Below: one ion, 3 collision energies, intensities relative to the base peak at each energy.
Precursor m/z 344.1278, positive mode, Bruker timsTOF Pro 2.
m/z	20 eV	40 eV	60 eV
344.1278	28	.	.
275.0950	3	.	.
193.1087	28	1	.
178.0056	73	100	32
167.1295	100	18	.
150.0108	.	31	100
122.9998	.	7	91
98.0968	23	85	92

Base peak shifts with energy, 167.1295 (C8H15N4+) first, then 150.0108 (C8H5ClN+) at the top of the ramp.
adduct	[M+H]+
fragments	193.1087 C9H13N4O+, 178.0056 C9H5ClNO+, 167.1295 C8H15N4+, 150.0108 C8H5ClN+, 98.0968 C6H12N+
formula	C17H18ClN5O
smiles	n1cncn1CC1CCN(C(=O)c2[nH]c3ccccc3c2Cl)CC1
